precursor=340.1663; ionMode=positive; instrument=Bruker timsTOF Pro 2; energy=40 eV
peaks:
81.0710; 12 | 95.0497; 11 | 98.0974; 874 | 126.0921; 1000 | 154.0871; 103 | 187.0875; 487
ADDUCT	[M+H]+
FORMULA	C19H21N3O3
FRAGMENTS	187.0875 C11H11N2O+, 154.0871 C8H12NO2+, 126.0921 C7H12NO+, 98.0974 C6H12N+
SMILES	O=C(CN1CCCCCC1=O)Nc1cnccc1Oc1ccccc1
